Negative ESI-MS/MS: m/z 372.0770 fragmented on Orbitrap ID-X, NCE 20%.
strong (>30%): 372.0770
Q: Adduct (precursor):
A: [M-H]-
Q: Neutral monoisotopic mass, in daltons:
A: 373.0845
Q: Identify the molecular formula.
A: C16H15N5O4S
